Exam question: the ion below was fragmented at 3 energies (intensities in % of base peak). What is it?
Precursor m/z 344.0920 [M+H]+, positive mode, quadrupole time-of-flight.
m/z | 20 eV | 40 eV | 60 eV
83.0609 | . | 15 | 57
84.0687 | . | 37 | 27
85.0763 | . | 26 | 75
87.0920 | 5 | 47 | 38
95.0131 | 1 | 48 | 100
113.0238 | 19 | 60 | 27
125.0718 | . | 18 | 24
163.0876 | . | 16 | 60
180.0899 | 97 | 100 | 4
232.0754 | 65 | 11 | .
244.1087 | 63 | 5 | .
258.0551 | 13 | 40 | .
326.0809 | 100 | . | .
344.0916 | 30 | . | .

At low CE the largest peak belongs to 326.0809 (C13H16N3O5S+); by high CE, 95.0131 (C5H3O2+) is largest.
Q: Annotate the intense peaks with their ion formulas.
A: 326.0809 C13H16N3O5S+, 258.0551 C9H12N3O4S+, 232.0754 C8H14N3O3S+, 180.0899 C9H12N2O2+, 163.0876 C9H11N2O+, 125.0718 C6H9N2O+, 113.0238 C5H5O3+, 95.0131 C5H3O2+
Q: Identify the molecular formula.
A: C13H17N3O6S
Q: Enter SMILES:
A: O=C(O)C1(C(=O)N2CCN(S(=O)(=O)Cc3ccon3)CC2)CC1
